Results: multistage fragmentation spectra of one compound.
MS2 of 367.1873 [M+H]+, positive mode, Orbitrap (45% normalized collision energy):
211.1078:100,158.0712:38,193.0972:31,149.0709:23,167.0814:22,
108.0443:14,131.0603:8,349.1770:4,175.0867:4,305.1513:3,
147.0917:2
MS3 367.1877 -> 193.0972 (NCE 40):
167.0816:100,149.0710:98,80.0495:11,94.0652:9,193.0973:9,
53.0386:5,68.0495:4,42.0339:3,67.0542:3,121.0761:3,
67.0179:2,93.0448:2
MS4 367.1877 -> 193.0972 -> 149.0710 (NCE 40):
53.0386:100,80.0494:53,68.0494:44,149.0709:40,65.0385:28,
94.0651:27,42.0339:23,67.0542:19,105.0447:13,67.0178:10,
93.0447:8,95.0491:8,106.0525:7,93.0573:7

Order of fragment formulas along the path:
C19H23N6O2+ -(C9H10N4)-> C10H13N2O2+ -(C2H4O)-> C8H9N2O+
Formula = C19H22N6O2
Smiles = CC1Cc2c(C(=O)NCc3cccnc3-n3ccnc3)nn(C)c2C(C)O1
